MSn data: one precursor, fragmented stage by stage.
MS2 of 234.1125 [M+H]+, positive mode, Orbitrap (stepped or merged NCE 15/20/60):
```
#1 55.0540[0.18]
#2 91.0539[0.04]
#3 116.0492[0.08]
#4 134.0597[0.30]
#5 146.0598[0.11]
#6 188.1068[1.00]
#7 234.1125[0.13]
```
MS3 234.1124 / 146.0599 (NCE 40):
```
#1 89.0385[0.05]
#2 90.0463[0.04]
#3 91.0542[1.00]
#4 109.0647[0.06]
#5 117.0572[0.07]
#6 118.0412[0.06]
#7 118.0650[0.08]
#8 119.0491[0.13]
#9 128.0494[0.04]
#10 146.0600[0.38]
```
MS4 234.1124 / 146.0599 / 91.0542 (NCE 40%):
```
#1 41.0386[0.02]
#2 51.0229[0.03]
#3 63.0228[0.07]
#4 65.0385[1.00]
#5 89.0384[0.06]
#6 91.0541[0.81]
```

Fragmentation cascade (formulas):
C13H16NO3+, minus C4H8O2 gives C9H8NO+, minus C2HNO gives C7H7+
1. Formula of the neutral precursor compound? C13H15NO3
2. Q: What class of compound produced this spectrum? Organic acids and derivatives > Carboxylic acids and derivatives
3. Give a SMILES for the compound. CC(C)C(C(=O)O)N1Cc2ccccc2C1=O
4. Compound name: (2R)-3-methyl-2-(1-oxo-2,3-dihydro-1H-isoindol-2-yl)butanoic acid
5. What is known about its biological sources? Hericium erinaceus
